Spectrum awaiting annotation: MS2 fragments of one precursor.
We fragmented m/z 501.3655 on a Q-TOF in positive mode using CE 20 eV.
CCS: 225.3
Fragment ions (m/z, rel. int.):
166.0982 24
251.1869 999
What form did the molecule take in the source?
[2M+H]+
Molecular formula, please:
C13H22N4O
Inferred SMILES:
CCN(C(=O)Nc1c(C)nn(CC)c1C)C1CC1
